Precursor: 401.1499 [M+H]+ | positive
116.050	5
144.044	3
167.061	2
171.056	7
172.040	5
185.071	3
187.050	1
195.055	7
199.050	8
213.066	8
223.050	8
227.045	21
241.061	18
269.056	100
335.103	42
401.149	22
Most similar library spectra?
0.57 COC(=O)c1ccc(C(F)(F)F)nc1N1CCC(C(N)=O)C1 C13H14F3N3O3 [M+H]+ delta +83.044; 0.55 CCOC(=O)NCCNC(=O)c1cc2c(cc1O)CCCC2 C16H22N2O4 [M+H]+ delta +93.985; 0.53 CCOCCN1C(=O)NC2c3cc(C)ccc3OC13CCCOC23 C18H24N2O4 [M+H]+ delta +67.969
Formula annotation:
C24H20N2O4
Top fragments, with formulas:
335.103 C19H15N2O4+; 269.056 C14H9N2O4+; 227.045 C12H7N2O3+
Canonical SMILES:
O=C1C2C3C=CC(C3)C2C(=O)N1c1cccc(N2C(=O)C3C4C=CC(C4)C3C2=O)c1
Which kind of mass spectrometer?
Bruker timsTOF Pro 2
CE:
20/40/60 eV combined
Collision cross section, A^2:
192.8
